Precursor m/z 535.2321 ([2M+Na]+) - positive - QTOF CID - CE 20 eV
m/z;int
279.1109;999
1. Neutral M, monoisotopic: 256.1212
2. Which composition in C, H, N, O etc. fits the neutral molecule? C15H16N2O2
3. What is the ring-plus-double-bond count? 9
